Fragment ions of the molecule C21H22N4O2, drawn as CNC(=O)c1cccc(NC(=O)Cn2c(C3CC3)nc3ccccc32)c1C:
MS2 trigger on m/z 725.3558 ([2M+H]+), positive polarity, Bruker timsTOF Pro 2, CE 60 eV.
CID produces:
abundant (>30%): 363.183 [C21H23N4O2+]
low abundance (<5%): 159.088; 332.138 [C20H18N3O2+]
Collision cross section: 265.5
